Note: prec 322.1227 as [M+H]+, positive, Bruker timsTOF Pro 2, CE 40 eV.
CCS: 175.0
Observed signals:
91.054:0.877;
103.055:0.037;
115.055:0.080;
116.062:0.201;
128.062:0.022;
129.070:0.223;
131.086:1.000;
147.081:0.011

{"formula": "C15H19N3O3S", "smiles": "CCCc1nnc(NS(=O)(=O)c2cccc3c2CCCC3)o1"}
